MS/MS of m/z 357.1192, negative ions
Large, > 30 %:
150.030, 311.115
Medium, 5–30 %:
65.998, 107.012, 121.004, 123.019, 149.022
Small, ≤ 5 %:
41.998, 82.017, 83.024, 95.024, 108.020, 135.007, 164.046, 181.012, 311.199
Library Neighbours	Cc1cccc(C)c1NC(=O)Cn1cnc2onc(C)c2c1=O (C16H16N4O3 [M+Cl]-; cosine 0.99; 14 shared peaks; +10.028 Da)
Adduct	[M+HCOO]-
Formula	C16H16N4O3
Precursor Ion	C17H17N4O5-
Name	N-(4-ETHYLPHENYL)-2-{3-METHYL-4-OXO-4H,5H-[1,2]OXAZOLO[5,4-D]PYRIMIDIN-5-YL}ACETAMIDE
Smiles	CCc1ccc(NC(=O)Cn2cnc3onc(C)c3c2=O)cc1
Instrument	Orbitrap ID-X
Collision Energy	stepped or merged NCE 15/20/60
